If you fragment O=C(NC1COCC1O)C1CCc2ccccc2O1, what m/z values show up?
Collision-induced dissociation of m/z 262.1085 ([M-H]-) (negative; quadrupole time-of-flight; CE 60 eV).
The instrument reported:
| peak_mz | I(rel) | label |
| ----- | ----- | ----- |
| 93.035 | 51 | C6H5O- |
| 106.042 | 200 | C7H6O- |
| 107.050 | 211 | C7H7O- |
| 115.056 | 211 | C9H7- |
| 117.034 | 187 | C8H5O- |
| 119.050 | 32 | C8H7O- |
| 130.042 | 108 | C9H6O- |
| 131.051 | 206 | C9H7O- |
| 132.059 | 20 | C9H8O- |
| 133.066 | 1000 | C9H9O- |
CCS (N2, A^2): 161.4
